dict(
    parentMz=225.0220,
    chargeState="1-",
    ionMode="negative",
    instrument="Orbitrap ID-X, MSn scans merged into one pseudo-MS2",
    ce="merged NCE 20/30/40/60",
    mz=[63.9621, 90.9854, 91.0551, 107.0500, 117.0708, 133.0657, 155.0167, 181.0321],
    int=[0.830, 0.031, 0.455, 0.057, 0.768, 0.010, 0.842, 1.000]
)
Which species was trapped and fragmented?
[M-H]-
Neutral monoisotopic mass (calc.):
226.0300
Formulas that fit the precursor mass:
C5H11ClN4O2S (+0.7 ppm), C7H8F2O6 (+1.7 ppm), C13H7ClN2 (-2.2 ppm), C10H10O4S (-3.1 ppm); 8 CHNOPSFCl formulas within 5 ppm
Which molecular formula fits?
C10H10O4S
What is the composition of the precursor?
C10H9O4S-
Unsaturation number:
6
2D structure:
Cc1ccc2c(c1)CC(C(=O)O)S2(=O)=O
